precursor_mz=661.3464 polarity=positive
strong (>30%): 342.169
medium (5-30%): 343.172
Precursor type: [2M+Na]+
Best-fit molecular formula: C18H25NO4
Precursor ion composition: C36H50N2NaO8+
Which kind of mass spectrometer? Bruker timsTOF Pro 2
CE: 40 eV
CCS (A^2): 268.2
